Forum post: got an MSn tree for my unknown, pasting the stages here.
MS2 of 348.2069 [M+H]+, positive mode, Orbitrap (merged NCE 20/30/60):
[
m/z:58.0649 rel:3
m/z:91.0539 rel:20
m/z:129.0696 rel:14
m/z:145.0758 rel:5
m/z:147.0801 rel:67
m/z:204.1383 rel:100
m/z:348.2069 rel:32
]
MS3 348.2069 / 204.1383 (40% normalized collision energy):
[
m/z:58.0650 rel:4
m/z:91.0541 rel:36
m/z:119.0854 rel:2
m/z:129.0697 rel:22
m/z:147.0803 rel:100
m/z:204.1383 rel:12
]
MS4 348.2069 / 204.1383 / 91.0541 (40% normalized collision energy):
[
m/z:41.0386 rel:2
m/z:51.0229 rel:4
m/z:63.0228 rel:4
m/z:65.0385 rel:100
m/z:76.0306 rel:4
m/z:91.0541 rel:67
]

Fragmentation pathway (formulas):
C22H26N3O+, minus C9H8N2 gives C13H18NO+, minus C6H11NO gives C7H7+
- Which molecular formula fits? C22H25N3O
- What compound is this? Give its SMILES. O=C(CCCc1ccccc1)NCCCn1ccnc1-c1ccccc1
